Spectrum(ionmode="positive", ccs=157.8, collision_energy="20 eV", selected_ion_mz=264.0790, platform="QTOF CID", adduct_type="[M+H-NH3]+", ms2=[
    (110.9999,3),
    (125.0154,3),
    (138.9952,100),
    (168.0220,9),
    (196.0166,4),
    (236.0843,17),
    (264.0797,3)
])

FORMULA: C14H17ClN2O2
SMILES: NC(=O)CN(C(=O)c1cccc(Cl)c1)C1CCCC1
